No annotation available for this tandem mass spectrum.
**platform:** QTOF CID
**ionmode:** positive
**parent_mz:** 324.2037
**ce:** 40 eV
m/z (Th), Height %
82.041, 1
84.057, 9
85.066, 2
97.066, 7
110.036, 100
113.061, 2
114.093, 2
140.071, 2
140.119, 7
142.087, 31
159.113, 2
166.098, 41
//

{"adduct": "[M+H]+", "neutral_mass": "323.1957", "precursor_ion": "C15H26N5O3+", "fragments": "166.098 C8H12N3O+, 142.087 C7H12NO2+, 110.036 C4H4N3O+", "formula": "C15H25N5O3", "rdbe": "6", "groups": "amide, urea, pyrazole", "smiles": "CC(C)Cn1nccc1NC(=O)NCC1(C(N)=O)CCOCC1"}
